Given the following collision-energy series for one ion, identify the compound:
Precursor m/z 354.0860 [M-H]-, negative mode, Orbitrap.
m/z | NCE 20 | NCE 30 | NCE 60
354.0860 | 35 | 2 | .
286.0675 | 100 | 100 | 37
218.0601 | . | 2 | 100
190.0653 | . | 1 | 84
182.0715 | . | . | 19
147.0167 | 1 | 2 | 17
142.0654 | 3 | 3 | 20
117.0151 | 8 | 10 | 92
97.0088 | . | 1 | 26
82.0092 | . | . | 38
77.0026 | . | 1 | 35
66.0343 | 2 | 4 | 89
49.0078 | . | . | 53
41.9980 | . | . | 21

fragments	182.0715 C11H8N3-, 147.0167 C5H2F3N2-, 142.0654 C10H8N-, 66.0343 C4H4N-, 49.0078 C4H-, 41.9980 CNO-
formula	C16H13F4N3O2
name	3,5-bis(difluoromethyl)-1-[2-(1H-pyrrol-1-yl)benzoyl]-4,5-dihydro-1H-pyrazol-5-ol
smiles	O=C(c1ccccc1-n1cccc1)N1N=C(C(F)F)CC1(O)C(F)F
